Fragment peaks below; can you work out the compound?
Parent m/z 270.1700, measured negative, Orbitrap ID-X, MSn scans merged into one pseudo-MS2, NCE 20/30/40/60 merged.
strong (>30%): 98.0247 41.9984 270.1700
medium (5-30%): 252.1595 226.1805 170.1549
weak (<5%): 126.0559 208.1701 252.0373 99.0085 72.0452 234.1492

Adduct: [M-H]-
Neutral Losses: H2O (water) to 252.1595; CO2 (carbon dioxide) to 226.1805
Formula: C14H25NO4
Rdbe: 3
Class: Fatty Acyls / Fatty amides
Groups: carboxylic acid, amide, ketone
Smiles: CCCCCCCC(=O)C(C)NC(=O)CCC(=O)O
